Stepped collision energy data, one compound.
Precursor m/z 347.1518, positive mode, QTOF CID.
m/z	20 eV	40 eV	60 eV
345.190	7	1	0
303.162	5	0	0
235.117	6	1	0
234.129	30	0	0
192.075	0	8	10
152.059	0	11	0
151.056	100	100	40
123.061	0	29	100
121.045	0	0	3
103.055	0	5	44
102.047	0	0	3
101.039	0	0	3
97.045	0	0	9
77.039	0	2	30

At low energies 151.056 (C9H8FO+) dominates the spectrum; 123.061 (C8H8F+) does so at high energies.
Question: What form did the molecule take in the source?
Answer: [M+H]+
Question: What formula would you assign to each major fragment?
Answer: 234.129 C14H17FNO+; 192.075 C9H10N3O2+; 151.056 C9H8FO+; 123.061 C8H8F+; 103.055 C8H7+; 77.039 C6H5+
Question: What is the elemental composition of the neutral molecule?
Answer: C17H19FN4O3
Question: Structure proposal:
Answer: C(=O)(O)c1cn(C2CCN(C(=O)c3cc(C)c(F)c(C)c3)CC2)nn1
Question: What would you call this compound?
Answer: 1-[1-(4-fluoro-3,5-dimethylbenzoyl)piperidin-4-yl]-1H-1,2,3-triazole-4-carboxylic acid
